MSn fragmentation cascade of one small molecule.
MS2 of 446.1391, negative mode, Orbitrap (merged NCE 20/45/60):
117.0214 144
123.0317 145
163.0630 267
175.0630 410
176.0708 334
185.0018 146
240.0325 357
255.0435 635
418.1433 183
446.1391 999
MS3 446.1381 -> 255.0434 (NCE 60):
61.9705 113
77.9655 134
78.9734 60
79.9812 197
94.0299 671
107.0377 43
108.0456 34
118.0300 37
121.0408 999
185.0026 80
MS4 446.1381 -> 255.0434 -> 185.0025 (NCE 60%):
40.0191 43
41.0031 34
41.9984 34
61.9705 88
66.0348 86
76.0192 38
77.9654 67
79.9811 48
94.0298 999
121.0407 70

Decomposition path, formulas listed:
C21H24N3O6S- -(C11H13NO2)-> C10H11N2O4S- -(C4H6O)-> C6H5N2O3S-
Adduct	[M-H]-
Formula	C21H25N3O6S
Smiles	CCC1Oc2ccc(S(=O)(=O)N3CCC(C(=O)NCc4ccco4)CC3)cc2NC1=O
Name	1-[(2-ETHYL-3-OXO-3,4-DIHYDRO-2H-1,4-BENZOXAZIN-6-YL)SULFONYL]-N-[(FURAN-2-YL)METHYL]PIPERIDINE-4-CARBOXAMIDE
